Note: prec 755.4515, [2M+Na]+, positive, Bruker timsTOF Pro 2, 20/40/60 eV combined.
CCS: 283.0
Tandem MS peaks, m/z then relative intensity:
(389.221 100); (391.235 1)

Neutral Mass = 366.2307
Formula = C23H30N2O2
